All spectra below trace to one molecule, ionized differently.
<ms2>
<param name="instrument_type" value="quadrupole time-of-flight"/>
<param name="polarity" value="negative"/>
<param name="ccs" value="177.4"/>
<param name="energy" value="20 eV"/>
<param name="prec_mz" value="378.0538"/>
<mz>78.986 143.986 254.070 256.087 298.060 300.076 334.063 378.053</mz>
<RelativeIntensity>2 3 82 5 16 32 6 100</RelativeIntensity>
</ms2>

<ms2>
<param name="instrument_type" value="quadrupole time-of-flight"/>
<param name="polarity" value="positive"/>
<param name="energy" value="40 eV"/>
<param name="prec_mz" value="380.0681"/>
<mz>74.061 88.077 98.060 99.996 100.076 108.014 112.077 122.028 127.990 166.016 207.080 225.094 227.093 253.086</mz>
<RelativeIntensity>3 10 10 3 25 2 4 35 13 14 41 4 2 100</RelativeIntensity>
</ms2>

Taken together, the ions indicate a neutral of 379.0611 from 378.0538 as [M-H]-; 379.0608 from 380.0681 as [M+H]+.
Candidate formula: C13H18ClN3O6S
Which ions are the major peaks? from the [M+H]+ precursor, 253.086 C8H17N2O5S+, 207.080 C7H15N2O3S+, 127.990 C5H3ClNO+, 122.028 C3H8NO2S+, 100.076 C5H10NO+
Putative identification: 2-(N-{[4-(4-chloro-1H-pyrrole-2-carbonyl)morpholin-2-yl]methyl}methanesulfonamido)acetic acid
Report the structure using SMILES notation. CS(=O)(=O)N(CC(=O)O)CC1CN(C(=O)c2cc(Cl)c[nH]2)CCO1
